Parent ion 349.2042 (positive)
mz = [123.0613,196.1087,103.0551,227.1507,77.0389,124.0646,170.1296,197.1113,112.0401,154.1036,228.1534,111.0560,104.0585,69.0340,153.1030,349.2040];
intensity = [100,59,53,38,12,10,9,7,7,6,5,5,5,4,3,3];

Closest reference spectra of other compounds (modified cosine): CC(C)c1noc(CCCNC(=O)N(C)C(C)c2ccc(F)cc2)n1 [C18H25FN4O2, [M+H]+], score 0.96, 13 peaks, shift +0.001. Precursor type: [M+H]+. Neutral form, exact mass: 348.1962. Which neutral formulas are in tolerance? C18H25FN4O2 (+2.2 ppm), C10H24N10O4 (-3.7 ppm), C15H26F6N2 (-8.9 ppm); 35 CHNOPSFCl formulas within 10 ppm. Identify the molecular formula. C18H25FN4O2. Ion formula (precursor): C18H26FN4O2+. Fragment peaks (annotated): 227.1507 C10H19N4O2+; 196.1087 C9H14N3O2+; 170.1296 C8H16N3O+; 123.0613 C8H8F+; 77.0389 C6H5+. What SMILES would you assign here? CC(C)c1noc(CCCNC(=O)N(C)C(C)c2ccccc2F)n1. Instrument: Bruker timsTOF Pro 2. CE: 20/40/60 eV combined. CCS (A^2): 180.2.
